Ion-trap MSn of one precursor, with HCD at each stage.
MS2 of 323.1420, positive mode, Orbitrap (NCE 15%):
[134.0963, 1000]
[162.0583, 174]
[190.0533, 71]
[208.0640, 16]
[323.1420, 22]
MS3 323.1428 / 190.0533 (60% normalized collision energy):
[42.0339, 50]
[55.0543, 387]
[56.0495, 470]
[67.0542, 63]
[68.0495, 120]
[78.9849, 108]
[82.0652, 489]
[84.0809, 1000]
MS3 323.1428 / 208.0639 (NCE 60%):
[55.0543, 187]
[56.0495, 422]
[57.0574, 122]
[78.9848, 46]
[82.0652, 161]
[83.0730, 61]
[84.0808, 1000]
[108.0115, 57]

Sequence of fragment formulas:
C16H23N2O3S+, minus C9H11N gives C7H12NO3S+
How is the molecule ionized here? [M+H]+. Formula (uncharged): C16H22N2O3S. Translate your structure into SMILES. CS(=O)(=O)N1CCC(C(=O)NC2(c3ccccc3)CC2)CC1.
